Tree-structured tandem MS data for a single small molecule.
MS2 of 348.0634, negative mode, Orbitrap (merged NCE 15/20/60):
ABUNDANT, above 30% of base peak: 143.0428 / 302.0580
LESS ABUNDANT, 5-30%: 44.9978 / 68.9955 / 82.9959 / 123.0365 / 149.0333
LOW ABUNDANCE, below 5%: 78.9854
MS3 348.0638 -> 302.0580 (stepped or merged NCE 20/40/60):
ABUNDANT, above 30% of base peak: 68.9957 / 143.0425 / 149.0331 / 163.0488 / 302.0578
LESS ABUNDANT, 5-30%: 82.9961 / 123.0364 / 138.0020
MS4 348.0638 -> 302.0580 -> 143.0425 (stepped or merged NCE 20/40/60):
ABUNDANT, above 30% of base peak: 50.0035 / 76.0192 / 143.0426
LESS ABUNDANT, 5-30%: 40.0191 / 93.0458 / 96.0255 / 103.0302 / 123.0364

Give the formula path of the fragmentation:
C13H13F3N3O3S- -(CH2O2)-> C12H11F3N3OS- -(C6H6FNOS)-> C6H5F2N2-
adduct	[M+HCOO]-
formula	C12H12F3N3OS
smiles	c1c(C(F)(F)F)nn(CC(=O)NCc2cccs2)c1C
name	2-[5-methyl-3-(trifluoromethyl)-1H-pyrazol-1-yl]-N-(2-thienylmethyl)acetamide
